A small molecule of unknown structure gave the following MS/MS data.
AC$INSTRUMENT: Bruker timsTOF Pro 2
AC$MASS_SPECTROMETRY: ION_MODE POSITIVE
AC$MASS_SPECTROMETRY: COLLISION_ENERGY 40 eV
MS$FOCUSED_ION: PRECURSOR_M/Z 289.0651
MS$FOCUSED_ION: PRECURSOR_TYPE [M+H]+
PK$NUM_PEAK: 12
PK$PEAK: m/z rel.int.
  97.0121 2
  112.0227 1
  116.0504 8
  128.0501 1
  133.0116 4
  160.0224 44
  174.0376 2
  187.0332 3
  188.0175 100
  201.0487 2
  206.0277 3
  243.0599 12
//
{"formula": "C14H12N2O3S", "groups": "carboxylic acid; amide; benzene ring; thiazole", "smiles": "O=C(NC1(C(=O)O)CC1)c1csc(-c2ccccc2)n1"}
